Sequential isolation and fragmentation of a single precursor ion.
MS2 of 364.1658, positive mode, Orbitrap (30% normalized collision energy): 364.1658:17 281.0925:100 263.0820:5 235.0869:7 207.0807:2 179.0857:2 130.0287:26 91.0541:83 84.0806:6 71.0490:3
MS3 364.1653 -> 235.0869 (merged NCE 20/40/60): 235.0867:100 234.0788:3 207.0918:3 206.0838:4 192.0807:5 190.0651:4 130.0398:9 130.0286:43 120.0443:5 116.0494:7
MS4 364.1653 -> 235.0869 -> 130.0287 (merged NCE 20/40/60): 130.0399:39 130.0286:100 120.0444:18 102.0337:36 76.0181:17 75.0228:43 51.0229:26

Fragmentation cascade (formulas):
C21H22N3O3+ -(C6H11NO2)-> C15H11N2O+ -(C7H7N)-> C8H4NO+
Precursor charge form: [M+H]+. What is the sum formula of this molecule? C21H21N3O3. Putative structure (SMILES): CN(C(=O)c1nn(Cc2ccccc2)c(=O)c2ccccc12)C1CCOC1.
